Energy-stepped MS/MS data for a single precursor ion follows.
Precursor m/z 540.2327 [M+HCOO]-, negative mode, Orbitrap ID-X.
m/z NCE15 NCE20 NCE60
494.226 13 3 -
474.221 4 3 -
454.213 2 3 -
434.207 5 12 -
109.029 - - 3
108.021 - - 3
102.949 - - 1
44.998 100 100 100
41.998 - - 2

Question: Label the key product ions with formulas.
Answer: 494.226 C25H31F3N3O4-, 434.207 C25H28N3O4-
Question: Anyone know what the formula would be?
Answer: C25H32F3N3O4
Question: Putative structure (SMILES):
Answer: CC(Cc1cc2c(c(C(N)=O)c1)N(CCCO)CC2)NCCOc1ccccc1OCC(F)(F)F
Question: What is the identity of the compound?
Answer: Silodosin
